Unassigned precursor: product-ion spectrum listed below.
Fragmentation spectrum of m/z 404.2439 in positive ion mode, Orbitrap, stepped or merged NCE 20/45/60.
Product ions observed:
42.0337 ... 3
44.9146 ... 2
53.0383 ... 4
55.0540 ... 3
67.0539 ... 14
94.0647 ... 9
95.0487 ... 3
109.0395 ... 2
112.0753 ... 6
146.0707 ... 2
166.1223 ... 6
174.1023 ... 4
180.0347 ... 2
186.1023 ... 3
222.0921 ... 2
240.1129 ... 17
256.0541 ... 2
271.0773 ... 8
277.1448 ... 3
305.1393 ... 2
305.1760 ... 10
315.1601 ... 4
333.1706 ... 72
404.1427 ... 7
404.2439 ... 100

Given [M+H]+, one obtains M = 404.2439 - 1.0073 = 403.2366 Da.
Got 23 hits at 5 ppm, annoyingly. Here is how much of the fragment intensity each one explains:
C16H33N7O3S +0.2 ppm, 79%
C20H34FNO6 -1.0 ppm, 77%
C24H29N5O -1.5 ppm, 93%
C19H29F4N5 +1.8 ppm, 74%
Best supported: C24H29N5O, mass error -1.5 ppm, RDBE 13.
With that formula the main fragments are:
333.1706 C20H21N4O+, loss of C4H9N
305.1760 C19H21N4+, loss of C5H9NO
166.1223 C10H16NO+, loss of C14H14N4
112.0753 C6H10NO+, loss of C18H20N4
94.0647 C6H8N+, loss of C18H22N4O
67.0539 C5H7+, loss of C19H23N5O
53.0383 C4H5+, loss of C20H25N5O
Assign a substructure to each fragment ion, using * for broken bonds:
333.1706 *C(=O)C1CCCN(c2nccn3nc(-c4ccc(C)cc4C)cc23)C1
305.1760 *C1CCCN(c2nccn3nc(-c4ccc(C)cc4C)cc23)C1
166.1223 *CCCC(C*)C(=O)NCC1CC1
53.0383 *CC1CC1
Our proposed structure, n1ccn2nc(-c3ccc(C)cc3C)cc2c1N1CCCC(C(=O)NCC2CC2)C1, matches the formula C24H29N5O.
